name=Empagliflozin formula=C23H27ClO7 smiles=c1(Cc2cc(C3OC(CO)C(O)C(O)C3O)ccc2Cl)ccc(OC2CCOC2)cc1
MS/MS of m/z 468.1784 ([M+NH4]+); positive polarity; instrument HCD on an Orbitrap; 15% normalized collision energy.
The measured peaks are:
strong (>30%): 355.1096 [C21H20ClO3+] 71.0488 [C4H7O+]
medium (5-30%): 451.1529 [C23H28ClO7+] 397.1214 [C23H22ClO4+] 373.1206 [C21H22ClO4+] 367.1084 331.1104 [C19H20ClO3+] 191.0264 [C11H8ClO+]
